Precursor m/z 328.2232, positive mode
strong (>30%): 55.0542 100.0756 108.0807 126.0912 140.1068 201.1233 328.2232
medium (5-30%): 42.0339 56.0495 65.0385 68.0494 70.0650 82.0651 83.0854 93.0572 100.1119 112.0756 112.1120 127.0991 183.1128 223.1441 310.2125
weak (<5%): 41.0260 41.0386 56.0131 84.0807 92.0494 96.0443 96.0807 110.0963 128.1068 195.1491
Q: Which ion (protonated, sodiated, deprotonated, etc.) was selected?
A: [M+H]+
Q: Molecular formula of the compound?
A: C16H29N3O4
Q: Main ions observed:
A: 201.1233 C9H17N2O3+; 140.1068 C8H14NO+; 126.0912 C7H12NO+; 108.0807 C7H10N+; 55.0542 C4H7+
Q: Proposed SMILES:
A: CC1CCN(C(=O)C(=O)NCC(C)(O)CN2CCOCC2)CC1
Q: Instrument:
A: Orbitrap ID-X, MSn scans merged into one pseudo-MS2
Q: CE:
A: merged NCE 20/30/40/60
